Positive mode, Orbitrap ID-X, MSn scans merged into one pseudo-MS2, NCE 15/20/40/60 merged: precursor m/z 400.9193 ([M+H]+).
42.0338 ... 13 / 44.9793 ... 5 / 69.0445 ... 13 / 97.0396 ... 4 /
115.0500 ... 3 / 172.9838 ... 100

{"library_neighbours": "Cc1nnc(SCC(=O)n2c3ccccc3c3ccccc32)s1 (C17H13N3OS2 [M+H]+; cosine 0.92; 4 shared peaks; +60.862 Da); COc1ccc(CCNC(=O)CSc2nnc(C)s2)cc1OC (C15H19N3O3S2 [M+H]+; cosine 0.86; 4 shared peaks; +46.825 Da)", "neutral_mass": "399.9122", "formula": "C12H9BrN4OS3", "fragments": "172.9838 C5H5N2OS2+; 44.9793 CHS+; 42.0338 C2H4N+", "groups": "amide, thioether, benzene ring, thiazole, aryl bromide", "smiles": "S(CC(=O)Nc1nc2ccc(Br)cc2s1)c1nnc(C)s1"}
